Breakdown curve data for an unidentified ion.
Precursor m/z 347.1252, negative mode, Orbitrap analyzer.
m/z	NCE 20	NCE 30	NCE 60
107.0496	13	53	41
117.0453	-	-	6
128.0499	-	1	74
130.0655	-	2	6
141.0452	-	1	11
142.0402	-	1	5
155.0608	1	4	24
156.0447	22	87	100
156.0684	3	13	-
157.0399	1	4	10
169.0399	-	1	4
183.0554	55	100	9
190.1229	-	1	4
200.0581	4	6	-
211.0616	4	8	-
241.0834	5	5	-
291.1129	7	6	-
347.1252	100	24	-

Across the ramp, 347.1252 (C18H15N6O2-) is the base peak at the low end and 156.0447 (C10H6NO-) at the high end.
1. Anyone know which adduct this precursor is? [M-H]-
2. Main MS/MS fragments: 183.0554 C11H7N2O-; 156.0684 C10H8N2-; 156.0447 C10H6NO-; 155.0608 C10H7N2-; 141.0452 C9H5N2-; 128.0499 C9H6N-; 107.0496 C7H7O-
3. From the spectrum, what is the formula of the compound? C18H16N6O2
4. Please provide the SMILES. CC1=C(C(=O)OCc2ccccc2)C(c2ccccn2)n2nnnc2N1
